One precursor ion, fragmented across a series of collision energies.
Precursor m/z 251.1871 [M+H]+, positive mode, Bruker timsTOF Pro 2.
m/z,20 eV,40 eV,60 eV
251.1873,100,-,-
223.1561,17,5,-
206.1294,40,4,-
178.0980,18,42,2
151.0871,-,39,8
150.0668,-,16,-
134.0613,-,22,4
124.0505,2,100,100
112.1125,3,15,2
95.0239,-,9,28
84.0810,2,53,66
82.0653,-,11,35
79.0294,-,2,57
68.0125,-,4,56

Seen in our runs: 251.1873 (C13H23N4O+) tops the low-energy scan, 124.0505 (C5H6N3O+) tops the high-energy scan.
Fragments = 223.1561 C11H19N4O+, 206.1294 C11H16N3O+, 178.0980 C9H12N3O+, 151.0871 C8H11N2O+, 150.0668 C7H8N3O+, 124.0505 C5H6N3O+, 112.1125 C7H14N+, 95.0239 C4H3N2O+
Formula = C13H22N4O
Smiles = CCOc1cc(N2CCC(N(C)C)C2C)ncn1
